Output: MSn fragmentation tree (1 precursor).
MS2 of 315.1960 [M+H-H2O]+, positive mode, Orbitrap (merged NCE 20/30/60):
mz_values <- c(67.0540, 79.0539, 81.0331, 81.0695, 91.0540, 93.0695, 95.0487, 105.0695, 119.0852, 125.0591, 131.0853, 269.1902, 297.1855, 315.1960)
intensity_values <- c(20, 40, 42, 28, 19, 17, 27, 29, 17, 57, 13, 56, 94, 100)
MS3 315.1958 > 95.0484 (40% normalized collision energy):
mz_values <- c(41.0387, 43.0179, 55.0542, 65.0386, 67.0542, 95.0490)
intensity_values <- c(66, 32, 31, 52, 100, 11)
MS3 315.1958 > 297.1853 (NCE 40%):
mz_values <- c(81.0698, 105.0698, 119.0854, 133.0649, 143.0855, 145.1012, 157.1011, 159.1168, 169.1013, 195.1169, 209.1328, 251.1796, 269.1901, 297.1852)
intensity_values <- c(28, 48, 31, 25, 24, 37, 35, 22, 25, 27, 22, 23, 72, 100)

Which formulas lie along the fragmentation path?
C20H27O3+ -(C14H20O2)-> C6H7O+
C20H27O3+ -(H2O)-> C20H25O2+
formula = C20H28O4
name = 5-[2-(FURAN-3-YL)ETHYL]-8-HYDROXY-5,6,8A-TRIMETHYL-3,4,4A,6,7,8-HEXAHYDRONAPHTHALENE-1-CARBOXYLIC ACID
smiles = CC1CC(O)C2(C)C(C(=O)O)=CCCC2C1(C)CCc1ccoc1
reported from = Duranta erecta, Dodonaea viscosa
